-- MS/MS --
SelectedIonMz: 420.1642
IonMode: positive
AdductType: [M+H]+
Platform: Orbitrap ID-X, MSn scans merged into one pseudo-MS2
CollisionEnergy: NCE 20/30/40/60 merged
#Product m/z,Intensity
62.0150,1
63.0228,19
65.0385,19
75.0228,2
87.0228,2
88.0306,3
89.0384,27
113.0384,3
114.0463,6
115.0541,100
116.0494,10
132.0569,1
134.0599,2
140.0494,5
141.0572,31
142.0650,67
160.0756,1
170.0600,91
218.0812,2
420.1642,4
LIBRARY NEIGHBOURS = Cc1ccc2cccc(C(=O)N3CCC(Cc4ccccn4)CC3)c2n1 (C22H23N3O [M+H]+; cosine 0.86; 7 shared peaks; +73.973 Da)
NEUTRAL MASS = 419.1569
FORMULA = C20H20F3N5O2
FRAGMENTS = 170.0600 C11H8NO+; 142.0650 C10H8N+; 140.0494 C10H6N+; 116.0494 C8H6N+; 89.0384 C7H5+; 65.0385 C5H5+; 63.0228 C5H3+
RDBE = 12
GROUPS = amide; benzene ring; piperidine; trifluoromethyl
SMILES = Cn1c(C(F)(F)F)nn(C2CCN(C(=O)c3ccc(-n4cccc4)cc3)CC2)c1=O
